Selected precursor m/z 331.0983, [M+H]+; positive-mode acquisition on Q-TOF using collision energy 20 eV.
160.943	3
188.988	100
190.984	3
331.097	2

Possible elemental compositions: C15H20Cl2N2O2 (+2.5 ppm), C12H8F2N10 (+2.7 ppm), C14H20ClN2O3P (+3.1 ppm), C11H18N6O2S2 (-6.8 ppm); 82 CHNOPSFCl formulas within 10 ppm
What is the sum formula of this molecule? C15H20Cl2N2O2
Give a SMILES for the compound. C1CC(NCc2cc(Cl)c(OC)cc2Cl)CCN1C(C)=O
